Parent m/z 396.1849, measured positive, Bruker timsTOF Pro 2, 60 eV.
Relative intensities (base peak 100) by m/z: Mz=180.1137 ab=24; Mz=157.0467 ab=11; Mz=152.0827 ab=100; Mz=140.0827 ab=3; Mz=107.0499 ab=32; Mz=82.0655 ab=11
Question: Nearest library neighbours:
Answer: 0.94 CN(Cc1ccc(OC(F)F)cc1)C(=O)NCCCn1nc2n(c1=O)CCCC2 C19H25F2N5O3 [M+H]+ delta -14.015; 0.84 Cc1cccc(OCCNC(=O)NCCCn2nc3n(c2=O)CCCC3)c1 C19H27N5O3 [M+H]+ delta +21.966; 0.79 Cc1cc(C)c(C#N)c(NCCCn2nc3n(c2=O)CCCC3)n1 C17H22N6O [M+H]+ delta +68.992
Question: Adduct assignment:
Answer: [M+H]+
Question: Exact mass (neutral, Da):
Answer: 395.1769
Question: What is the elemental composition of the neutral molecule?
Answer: C18H23F2N5O3
Question: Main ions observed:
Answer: 157.0467 C8H7F2O+
Question: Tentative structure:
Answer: FC(F)Oc1ccc(CNC(=O)NCCCn2nc3n(c2=O)CCCC3)cc1
